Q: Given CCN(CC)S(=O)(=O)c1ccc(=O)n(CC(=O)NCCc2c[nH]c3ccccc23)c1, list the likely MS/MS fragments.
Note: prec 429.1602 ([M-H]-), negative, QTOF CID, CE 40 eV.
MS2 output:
pic 63.9619 / 82 [O2S-]
pic 64.9703 / 302 [HO2S-]
pic 107.0371 / 28
pic 122.0240 / 24
pic 136.0440 / 999 [C4H10NO2S-]
pic 143.9884 / 22
pic 156.9823 / 113
pic 170.9980 / 221
pic 171.0039 / 39
pic 186.0767 / 21
pic 216.0689 / 143
pic 216.0745 / 27
pic 229.0650 / 174 [C9H13N2O3S-]
pic 243.0797 / 110 [C10H15N2O3S-]
CCS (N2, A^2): 187.3
